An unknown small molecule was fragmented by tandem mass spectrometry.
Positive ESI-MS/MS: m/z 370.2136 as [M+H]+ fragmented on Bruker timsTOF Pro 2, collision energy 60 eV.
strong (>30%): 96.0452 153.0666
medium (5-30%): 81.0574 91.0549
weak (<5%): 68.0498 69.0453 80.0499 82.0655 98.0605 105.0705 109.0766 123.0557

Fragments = 153.0666 C7H9N2O2+, 109.0766 C6H9N2+, 91.0549 C7H7+
Formula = C21H27N3O3
Rdbe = 10
Groups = amide; benzene ring; pyrimidine
Smiles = Cc1cn(C)c(=O)n(CC(=O)NCC2(c3ccccc3)CCCCC2)c1=O
